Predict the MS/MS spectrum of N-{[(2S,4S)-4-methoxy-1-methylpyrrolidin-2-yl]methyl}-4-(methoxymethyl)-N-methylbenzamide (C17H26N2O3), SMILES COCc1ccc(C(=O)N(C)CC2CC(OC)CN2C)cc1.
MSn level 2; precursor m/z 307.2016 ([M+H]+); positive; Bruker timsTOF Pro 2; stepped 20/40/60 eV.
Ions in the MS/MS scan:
307.202 100 C17H27N2O3+
128.107 72 C7H14NO+
149.060 56 C9H9O2+
89.039 51 C7H5+
96.081 28 C6H10N+
94.065 8 C6H8N+
275.176 7 C16H23N2O2+
81.057 5 C5H7N+
82.065 5 C5H8N+
121.065 3 C8H9O+
80.050 3 C5H6N+
68.050 2 C4H6N+
79.054 2 C6H7+
